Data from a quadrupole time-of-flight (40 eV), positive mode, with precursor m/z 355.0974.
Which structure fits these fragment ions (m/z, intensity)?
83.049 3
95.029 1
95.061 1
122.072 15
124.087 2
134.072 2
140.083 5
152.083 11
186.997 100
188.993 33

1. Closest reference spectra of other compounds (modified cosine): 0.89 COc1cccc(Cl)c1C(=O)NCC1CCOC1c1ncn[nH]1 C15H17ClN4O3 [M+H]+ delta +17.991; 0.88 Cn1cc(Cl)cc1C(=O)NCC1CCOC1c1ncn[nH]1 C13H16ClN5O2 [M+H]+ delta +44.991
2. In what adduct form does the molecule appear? [M+H]+
3. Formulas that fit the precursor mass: C15H16ClFN4O3 (+1.8 ppm), C23H15ClN2 (-6.4 ppm), C10H19ClN6O4S (+6.8 ppm), C9H14F3N8O2P (-8.0 ppm); 124 CHNOPSFCl formulas within 10 ppm
4. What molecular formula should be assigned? C15H16ClFN4O3
5. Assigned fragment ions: 186.997 C8H5ClFO2+
6. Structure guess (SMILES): [nH]1ncnc1C1OCCC1CNC(=O)c1c(F)cc(OC)cc1Cl
